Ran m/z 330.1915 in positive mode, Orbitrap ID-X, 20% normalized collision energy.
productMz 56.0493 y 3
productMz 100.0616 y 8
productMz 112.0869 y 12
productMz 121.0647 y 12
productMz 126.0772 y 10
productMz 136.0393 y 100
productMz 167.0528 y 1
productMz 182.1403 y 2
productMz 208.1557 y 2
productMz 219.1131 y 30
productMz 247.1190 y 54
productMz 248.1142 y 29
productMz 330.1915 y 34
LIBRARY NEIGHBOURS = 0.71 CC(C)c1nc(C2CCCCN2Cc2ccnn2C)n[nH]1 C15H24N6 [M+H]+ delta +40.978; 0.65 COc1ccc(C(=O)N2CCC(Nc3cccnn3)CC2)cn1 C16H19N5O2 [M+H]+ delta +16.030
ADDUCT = [M+H]+
CANDIDATE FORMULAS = C16H27NO6 (+1.2 ppm), C17H23N5O2 (-2.9 ppm), C11H28ClN5O4 (+3.8 ppm); 14 CHNOPSFCl formulas within 5 ppm
FORMULA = C17H23N5O2
FRAGMENTS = 219.1131 C12H15N2O2+, 136.0393 C7H6NO2+, 112.0869 C5H10N3+
SMILES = CCCn1cnnc1C1CCCCN1C(=O)c1ccc(OC)nc1
